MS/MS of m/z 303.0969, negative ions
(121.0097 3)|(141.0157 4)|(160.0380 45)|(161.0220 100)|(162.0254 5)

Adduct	[M-H]-
Formula	C13H15F3N2O3
Fragments	161.0220 C7H4F3O-; 141.0157 C7H3F2O-; 121.0097 C7H2FO-
Smiles	CCCNC(=O)NC(=O)COc1cccc(C(F)(F)F)c1
Name	3-propyl-1-{2-[3-(trifluoromethyl)phenoxy]acetyl}urea
Instrument	Bruker timsTOF Pro 2
Collision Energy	40 eV
Ccs	170.5
